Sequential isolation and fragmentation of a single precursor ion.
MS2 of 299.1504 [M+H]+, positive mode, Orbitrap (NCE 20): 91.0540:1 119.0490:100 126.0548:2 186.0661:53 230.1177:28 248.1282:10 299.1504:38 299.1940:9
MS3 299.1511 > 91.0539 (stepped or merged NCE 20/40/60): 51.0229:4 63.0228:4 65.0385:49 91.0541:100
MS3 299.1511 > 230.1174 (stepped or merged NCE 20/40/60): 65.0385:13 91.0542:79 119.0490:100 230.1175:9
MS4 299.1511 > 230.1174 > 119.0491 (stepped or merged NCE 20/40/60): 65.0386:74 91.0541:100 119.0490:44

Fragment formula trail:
C16H19N4O2+ -(C9H12N4O2)-> C7H7+
C16H19N4O2+ -(C2H3N3)-> C14H16NO2+ -(C6H9NO)-> C8H7O+
1. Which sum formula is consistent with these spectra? C16H18N4O2
2. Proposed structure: C12COCC1CN(C(=O)c1cccc(Cn3ccnn3)c1)C2
